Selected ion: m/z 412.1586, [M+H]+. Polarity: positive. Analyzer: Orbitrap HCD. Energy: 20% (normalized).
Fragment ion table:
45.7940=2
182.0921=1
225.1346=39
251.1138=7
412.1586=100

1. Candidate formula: C18H20F3N5O3
2. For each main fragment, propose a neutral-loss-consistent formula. 251.1138 C11H15N4O3+; 225.1346 C10H17N4O2+
3. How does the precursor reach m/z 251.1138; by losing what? C7H6F3N
4. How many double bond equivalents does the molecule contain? 10
5. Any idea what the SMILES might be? COc1cc(N2CCN(C(=O)Nc3cccc(C(F)(F)F)c3)CC2)nc(OC)n1
